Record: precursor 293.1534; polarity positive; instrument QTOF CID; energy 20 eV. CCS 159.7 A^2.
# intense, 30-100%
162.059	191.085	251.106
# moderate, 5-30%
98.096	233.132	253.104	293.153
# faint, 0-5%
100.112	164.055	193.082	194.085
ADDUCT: [M+H]+
NEUTRAL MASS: 292.1457
PRECURSOR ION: C12H25N2O4S+
FRAGMENTS: 251.106 C9H19N2O4S+; 233.132 C10H21N2O2S+; 191.085 C7H15N2O2S+; 162.059 C6H12NO2S+; 98.096 C6H12N+
NEUTRAL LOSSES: C3H6 (propene) to 251.106
FORMULA: C12H24N2O4S
NAME: methyl 2-{[(3-methylpiperidin-1-yl)sulfonyl](propan-2-yl)amino}acetate
SMILES: COC(=O)CN(C(C)C)S(=O)(=O)N1CCCC(C)C1
